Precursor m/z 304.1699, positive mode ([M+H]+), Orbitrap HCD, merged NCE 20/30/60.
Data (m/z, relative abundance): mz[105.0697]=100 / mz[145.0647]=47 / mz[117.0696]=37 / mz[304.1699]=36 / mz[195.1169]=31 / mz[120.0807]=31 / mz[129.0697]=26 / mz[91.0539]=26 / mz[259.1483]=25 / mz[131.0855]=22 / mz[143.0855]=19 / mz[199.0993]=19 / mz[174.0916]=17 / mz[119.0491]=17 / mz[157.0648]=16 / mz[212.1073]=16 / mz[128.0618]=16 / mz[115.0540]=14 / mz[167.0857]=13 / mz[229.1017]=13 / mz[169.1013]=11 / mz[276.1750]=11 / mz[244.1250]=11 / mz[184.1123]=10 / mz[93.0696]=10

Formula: C21H21NO
Groups: ketone, secondary amine, benzene ring
Smiles: Cc1ccc(C=C2CNCC(=Cc3ccc(C)cc3)C2=O)cc1
Name: Ubiquitin Isopeptidase Inhibitor II, F6
